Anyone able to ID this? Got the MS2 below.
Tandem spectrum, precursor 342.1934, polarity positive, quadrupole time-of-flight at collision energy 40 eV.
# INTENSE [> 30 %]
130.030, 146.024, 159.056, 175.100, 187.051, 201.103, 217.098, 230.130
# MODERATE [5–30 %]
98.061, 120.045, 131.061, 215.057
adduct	[M+H]+
formula	C18H23N5O2
name	1-tert-butyl-N-[4-(pyrrolidine-1-carbonyl)phenyl]-1H-1,2,3-triazole-4-carboxamide
smiles	CC(C)(C)n1cc(C(=O)Nc2ccc(C(=O)N3CCCC3)cc2)nn1
